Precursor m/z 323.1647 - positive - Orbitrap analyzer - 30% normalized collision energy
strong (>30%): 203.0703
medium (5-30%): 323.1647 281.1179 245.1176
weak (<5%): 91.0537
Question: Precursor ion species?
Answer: [M+H]+
Question: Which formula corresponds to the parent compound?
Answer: C21H22O3
Question: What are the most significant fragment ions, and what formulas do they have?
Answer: 281.1179 C18H17O3+; 245.1176 C15H17O3+; 203.0703 C12H11O3+
Question: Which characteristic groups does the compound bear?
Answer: benzene ring
Question: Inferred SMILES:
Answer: Cc1c(Cc2ccccc2)c(=O)oc2c(C)c(OC(C)C)ccc12
